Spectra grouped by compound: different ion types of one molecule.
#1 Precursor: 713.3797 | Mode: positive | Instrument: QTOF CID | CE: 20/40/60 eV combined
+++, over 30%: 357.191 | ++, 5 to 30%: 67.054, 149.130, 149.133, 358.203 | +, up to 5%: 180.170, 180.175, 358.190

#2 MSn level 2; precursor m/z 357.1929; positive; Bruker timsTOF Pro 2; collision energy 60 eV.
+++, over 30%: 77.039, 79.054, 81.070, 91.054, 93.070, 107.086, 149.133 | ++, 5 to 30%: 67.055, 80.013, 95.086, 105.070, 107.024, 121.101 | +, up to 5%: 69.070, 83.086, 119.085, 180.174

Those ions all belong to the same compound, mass 356.1862 from 713.3797 as [2M+H]+; 356.1856 from 357.1929 as [M+H]+.
From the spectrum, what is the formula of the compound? C19H24N4O3. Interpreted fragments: from the [M+H]+ precursor, 149.133 C11H17+, 107.086 C8H11+, 93.070 C7H9+, 81.070 C6H9+, 79.054 C6H7+. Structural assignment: CN(CC12CC3CC(CC(C3)C1)C2)C(=O)Cn1c(=O)[nH]cc(C#N)c1=O.
